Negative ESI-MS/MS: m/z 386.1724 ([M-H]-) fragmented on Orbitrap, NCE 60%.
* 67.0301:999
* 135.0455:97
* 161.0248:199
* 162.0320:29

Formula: C20H25N3O5
Fragments: 135.0455 C8H7O2-; 67.0301 C3H3N2-
Smiles: COc1cccc(CCC(=O)N2CCC(n3cc(C(=O)O)cn3)CC2)c1OC
